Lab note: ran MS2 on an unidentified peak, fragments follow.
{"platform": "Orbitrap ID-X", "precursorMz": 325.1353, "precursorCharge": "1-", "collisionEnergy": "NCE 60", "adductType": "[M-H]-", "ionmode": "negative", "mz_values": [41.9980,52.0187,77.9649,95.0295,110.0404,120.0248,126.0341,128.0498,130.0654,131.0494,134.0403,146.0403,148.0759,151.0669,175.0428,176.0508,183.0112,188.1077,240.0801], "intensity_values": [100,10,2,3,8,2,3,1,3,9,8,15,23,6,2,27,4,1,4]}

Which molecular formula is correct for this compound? C19H19FN2O2. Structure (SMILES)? O=C(CCc1ccccc1)NC1CC(=O)N(c2ccc(F)cc2)C1.
